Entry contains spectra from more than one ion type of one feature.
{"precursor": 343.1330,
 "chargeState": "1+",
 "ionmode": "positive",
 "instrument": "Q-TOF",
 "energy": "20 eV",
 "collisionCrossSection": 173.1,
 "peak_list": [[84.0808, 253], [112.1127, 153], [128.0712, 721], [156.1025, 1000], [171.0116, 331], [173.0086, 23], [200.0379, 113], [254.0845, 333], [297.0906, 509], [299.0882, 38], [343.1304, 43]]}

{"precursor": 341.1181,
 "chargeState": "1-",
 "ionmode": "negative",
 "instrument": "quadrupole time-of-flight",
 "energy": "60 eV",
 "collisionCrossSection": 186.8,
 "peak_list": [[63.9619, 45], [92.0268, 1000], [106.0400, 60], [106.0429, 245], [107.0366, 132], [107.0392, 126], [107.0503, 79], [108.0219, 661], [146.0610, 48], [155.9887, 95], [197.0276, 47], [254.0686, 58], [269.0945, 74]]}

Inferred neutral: 342.1257 from 343.1330 as [M+H]+, 342.1254 from 341.1181 as [M-H]-
Predicted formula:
C15H22N2O5S
Assigned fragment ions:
from the [M+H]+ precursor, 297.0906 C13H17N2O4S+, 254.0845 C12H16NO3S+, 171.0116 C7H7O3S+, 156.1025 C8H14NO2+, 128.0712 C6H10NO2+
Structure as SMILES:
S(=O)(=O)(NC1CCN(C(=O)OCC)CC1)c1ccc(OC)cc1
Proposed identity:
ethyl 4-(4-methoxybenzenesulfonamido)piperidine-1-carboxylate
